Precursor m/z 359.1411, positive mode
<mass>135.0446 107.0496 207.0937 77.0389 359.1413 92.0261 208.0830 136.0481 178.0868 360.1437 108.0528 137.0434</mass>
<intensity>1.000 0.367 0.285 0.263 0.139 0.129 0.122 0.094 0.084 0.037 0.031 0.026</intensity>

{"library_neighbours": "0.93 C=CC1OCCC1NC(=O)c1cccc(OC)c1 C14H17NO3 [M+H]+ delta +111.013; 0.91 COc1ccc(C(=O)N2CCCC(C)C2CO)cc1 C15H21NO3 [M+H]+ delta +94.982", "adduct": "[M+H]+", "neutral_mass": "358.1329", "formula": "C19H19FN2O4", "precursor_ion": "C19H20FN2O4+", "fragments": "207.0937 C11H12FN2O+, 135.0446 C8H7O2+, 107.0496 C7H7O+, 92.0261 C6H4O+, 77.0389 C6H5+", "diagnostic_ions": "135.0446 = methylenedioxybenzyl or methoxybenzoyl, 77.0389 = phenyl", "rdbe": "11", "smiles": "COc1cccc(C(=O)NCCNC(=O)C2Cc3cc(F)ccc3O2)c1", "name": "N-{2-[(5-fluoro-2,3-dihydro-1-benzofuran-2-yl)formamido]ethyl}-3-methoxybenzamide", "instrument": "Bruker timsTOF Pro 2", "collision_energy": "stepped 20/40/60 eV", "ccs": "190.9"}
